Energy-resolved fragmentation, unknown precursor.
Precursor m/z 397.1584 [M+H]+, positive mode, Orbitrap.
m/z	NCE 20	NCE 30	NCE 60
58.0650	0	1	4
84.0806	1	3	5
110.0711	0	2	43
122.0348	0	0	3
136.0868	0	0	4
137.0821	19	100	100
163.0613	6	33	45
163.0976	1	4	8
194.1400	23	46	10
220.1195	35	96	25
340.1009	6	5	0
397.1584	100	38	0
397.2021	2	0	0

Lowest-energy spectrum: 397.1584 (C17H20F3N6O2+) on top. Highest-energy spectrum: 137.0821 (C6H9N4+) on top.
Question: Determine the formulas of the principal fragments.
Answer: 220.1195 C10H14N5O+; 194.1400 C9H16N5+; 163.0613 C7H7N4O+; 137.0821 C6H9N4+
Question: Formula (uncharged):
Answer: C17H19F3N6O2
Question: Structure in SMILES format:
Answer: CN1CCN(c2cc(NC(=O)Nc3ccc(OC(F)(F)F)cc3)ncn2)CC1
